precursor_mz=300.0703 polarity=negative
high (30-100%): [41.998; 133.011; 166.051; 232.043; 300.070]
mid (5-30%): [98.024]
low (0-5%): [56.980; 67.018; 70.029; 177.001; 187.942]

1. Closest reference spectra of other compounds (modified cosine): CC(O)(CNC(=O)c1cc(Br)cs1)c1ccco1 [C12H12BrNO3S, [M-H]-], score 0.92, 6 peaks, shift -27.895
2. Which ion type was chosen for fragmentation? [M-H]-
3. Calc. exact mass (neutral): 301.0773
4. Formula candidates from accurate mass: C14H9F2N5O (+0.2 ppm), C7H17FN5O3PS (+0.7 ppm), C16H15NO3S (+1.0 ppm), C9H9F6N5 (+4.5 ppm); 21 CHNOPSFCl formulas within 5 ppm
5. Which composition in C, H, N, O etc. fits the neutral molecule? C16H15NO3S
6. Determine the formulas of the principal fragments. 166.051 C8H8NO3-; 133.011 C8H5S-; 41.998 CNO-
7. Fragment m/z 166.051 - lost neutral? C8H6S
8. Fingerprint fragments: 41.998 = cyanate
9. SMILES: CC(O)(CNC(=O)c1cc2ccccc2s1)c1ccco1
10. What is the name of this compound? N-[2-(furan-2-yl)-2-hydroxypropyl]-1-benzothiophene-2-carboxamide
11. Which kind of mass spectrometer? Orbitrap ID-X
12. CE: stepped or merged NCE 20/30/60
